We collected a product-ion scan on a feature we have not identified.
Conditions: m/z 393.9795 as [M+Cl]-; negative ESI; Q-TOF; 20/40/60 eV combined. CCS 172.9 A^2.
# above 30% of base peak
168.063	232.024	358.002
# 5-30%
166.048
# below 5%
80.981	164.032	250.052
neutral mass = 359.0098
precursor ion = C14H11ClF2NO4S2-
formula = C14H11F2NO4S2
groups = carboxylic acid; aniline nitrogen; sulfonamide; benzene ring; thiophene; aryl fluoride
smiles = O=C(O)c1csc(S(=O)(=O)N2CCCc3c(F)cc(F)cc32)c1
name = 5-[(5,7-difluoro-1,2,3,4-tetrahydroquinolin-1-yl)sulfonyl]thiophene-3-carboxylic acid
